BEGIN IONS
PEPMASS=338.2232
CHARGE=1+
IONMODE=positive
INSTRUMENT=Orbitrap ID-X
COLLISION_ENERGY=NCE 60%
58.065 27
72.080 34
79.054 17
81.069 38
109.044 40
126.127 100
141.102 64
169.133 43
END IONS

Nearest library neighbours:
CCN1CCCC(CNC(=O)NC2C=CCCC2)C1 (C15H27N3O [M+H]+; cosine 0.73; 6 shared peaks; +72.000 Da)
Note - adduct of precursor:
[M+H]+
What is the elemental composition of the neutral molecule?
C18H28FN3O2
Major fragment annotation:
169.133 C9H17N2O+; 141.102 C7H13N2O+; 126.127 C8H16N+; 109.044 C7H6F+; 81.069 C6H9+; 79.054 C6H7+; 72.080 C4H10N+; 58.065 C3H8N+
Substructure-indicative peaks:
109.044 = fluorobenzyl
Putative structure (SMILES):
c1cc(C(CO)CNC(=O)NCC2CCCCN2CC)ccc1F
